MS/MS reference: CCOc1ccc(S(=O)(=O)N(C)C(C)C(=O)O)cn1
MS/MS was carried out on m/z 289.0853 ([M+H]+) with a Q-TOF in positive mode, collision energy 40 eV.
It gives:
30-100%: 94.0287 [C5H4NO+] 95.0367 [C5H5NO+]
5-30%: 78.0337 [C5H4N+] 102.0549 [C4H8NO2+] 104.0706 [C4H10NO2+] 110.0239 111.0311 112.0399 138.0230 [C3H8NO3S+] 157.9908 [C5H4NO3S+] 160.0063 [C5H6NO3S+] 189.0336 [C6H9N2O3S+] 215.0500 [C8H11N2O3S+] 261.0553 [C9H13N2O5S+]
0-5%: 66.0335 [C4H4N+] 77.0254
